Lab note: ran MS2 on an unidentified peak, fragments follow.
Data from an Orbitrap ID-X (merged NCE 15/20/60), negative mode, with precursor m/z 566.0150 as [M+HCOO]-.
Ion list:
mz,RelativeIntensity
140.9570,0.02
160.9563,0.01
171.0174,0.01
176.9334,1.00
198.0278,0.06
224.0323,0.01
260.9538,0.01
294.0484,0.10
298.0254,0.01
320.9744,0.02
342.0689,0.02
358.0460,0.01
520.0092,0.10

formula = C20H16Cl2F3N3O4S
smiles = OCC1OC(Sc2ccc(Cl)c(Cl)c2)C(O)C(n2cc(-c3cc(F)c(F)c(F)c3)nn2)C1O
